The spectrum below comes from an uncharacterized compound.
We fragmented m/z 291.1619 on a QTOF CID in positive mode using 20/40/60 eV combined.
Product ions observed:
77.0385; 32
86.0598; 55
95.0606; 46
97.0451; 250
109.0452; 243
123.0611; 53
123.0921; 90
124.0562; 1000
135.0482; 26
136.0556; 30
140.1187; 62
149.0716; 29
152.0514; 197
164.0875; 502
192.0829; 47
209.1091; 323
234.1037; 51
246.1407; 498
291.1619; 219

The [M+H]+ assignment implies a neutral mass of 291.1619 - 1.0073 = 290.1546 Da.
Note: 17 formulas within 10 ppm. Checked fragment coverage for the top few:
C15H19FN4O +1.2 ppm, 99%
C12H20F2N4O2 -2.8 ppm, 67%
C8H16F2N10 +6.5 ppm, 67%
C10H22N6O2S +7.3 ppm, 54%
Assigning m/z 246.1407 as C14H17FN3+ works for C15H19FN4O; the same peak has no subformula in C8H16F2N10.
With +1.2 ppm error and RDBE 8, C15H19FN4O fits the fragments better than the alternatives.
Fragment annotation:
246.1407 C14H17FN3+, loss of formamide (or NH3 + CO) (CH3NO)
209.1091 C11H14FN2O+, loss of C4H6N2
164.0875 C10H11FN+, loss of C5H9N3O
152.0514 C8H7FNO+, loss of C7H13N3
140.1187 C7H14N3+, loss of C8H6FNO
124.0562 C7H7FN+, loss of C8H13N3O
123.0921 C7H11N2+, loss of C8H9FN2O
109.0452 C7H6F+, loss of C8H14N4O; fluorobenzyl
97.0451 C6H6F+, loss of C9H14N4O
Pretty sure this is Cc1cnn(CC(C)NC(C(N)=O)c2ccc(F)cc2)c1 - formula checks out as C15H19FN4O.
